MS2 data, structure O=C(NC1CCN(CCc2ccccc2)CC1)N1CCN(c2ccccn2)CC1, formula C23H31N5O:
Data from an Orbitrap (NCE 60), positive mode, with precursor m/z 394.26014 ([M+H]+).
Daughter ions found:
strong (>30%): 105.06977
medium (5-30%): 121.07597 231.14923 188.14329 139.08652
weak (<5%): 79.05415 103.05417
